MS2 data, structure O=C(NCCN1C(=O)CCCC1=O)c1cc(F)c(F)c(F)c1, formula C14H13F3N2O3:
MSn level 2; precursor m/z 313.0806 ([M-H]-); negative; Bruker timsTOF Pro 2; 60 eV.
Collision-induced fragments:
Tall (over 30%):
112.041 [C5H6NO2-]
Medium (5 to 30%):
70.030 [C3H4NO-] 111.005 [C6HF2-]
Collision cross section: 162.5
